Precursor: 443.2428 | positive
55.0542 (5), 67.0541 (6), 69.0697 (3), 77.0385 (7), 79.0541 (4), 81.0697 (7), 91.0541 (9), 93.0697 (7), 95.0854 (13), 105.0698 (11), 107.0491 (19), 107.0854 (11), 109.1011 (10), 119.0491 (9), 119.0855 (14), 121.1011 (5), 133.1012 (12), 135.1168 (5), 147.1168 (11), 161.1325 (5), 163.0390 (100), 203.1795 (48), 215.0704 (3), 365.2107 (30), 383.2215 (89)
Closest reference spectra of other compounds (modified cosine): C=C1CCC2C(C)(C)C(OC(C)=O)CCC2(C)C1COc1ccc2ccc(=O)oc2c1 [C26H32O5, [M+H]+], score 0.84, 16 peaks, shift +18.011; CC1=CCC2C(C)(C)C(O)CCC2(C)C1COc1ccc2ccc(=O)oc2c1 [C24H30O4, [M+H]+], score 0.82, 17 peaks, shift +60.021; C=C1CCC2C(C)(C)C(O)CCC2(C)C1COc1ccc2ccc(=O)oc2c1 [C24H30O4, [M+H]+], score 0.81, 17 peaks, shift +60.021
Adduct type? [M+H]+
Mass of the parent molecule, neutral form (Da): 442.2355
Formulas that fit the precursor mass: C26H34O6 (0.0 ppm), C22H38F4S2 (+0.9 ppm), C20H43O4PS2 (+3.4 ppm), C24H39FO2S2 (-4.6 ppm); 55 CHNOPSFCl formulas within 5 ppm
Give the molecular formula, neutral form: C26H34O6
MS2 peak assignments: 383.2215 C24H31O4+, 365.2107 C24H29O3+, 203.1795 C15H23+, 163.0390 C9H7O3+, 107.0491 C7H7O+
Key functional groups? ester, alcohol, benzene ring
Deduced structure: CC(=O)OC1CCC2(C)C(COc3ccc4ccc(=O)oc4c3)C(C)(O)CCC2C1(C)C
Molecule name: 3-O-Acetylepisamarcandin
What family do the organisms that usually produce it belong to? Apiaceae
Instrument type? Orbitrap ID-X, MSn scans merged into one pseudo-MS2
CE: stepped or merged NCE 15/20/40/60
